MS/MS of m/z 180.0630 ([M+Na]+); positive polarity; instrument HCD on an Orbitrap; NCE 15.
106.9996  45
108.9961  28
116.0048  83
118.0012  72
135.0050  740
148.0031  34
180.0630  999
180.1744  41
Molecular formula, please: C7H11NO3
Which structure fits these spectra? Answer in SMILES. CN(C)C(=O)C1CC1C(=O)O
